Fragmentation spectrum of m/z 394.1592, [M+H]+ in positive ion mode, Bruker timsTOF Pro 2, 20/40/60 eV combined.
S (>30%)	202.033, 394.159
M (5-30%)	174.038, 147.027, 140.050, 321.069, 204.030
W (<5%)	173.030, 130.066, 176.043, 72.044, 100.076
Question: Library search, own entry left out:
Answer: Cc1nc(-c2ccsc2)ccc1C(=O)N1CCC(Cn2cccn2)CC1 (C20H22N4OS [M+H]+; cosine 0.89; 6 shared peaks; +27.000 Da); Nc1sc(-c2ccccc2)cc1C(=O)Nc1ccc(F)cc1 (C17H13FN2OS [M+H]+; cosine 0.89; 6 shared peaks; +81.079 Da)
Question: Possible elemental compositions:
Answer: C16H29Cl2N5S (-0.4 ppm), C17H18F3N7O (-1.4 ppm), C22H23N3O2S (+2.1 ppm); 118 CHNOPSFCl formulas within 10 ppm
Question: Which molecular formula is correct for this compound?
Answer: C22H23N3O2S
Question: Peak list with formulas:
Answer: 321.069 C18H13N2O2S+, 202.033 C11H8NOS+, 174.038 C10H8NS+, 173.030 C10H7NS+, 140.050 C10H6N+, 130.066 C9H8N+
Question: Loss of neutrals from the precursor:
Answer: C4H11N (diethylamine) to 321.069
Question: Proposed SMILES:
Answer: CCN(CC)C(=O)c1ccc(NC(=O)c2ccc(-c3cccs3)nc2C)cc1
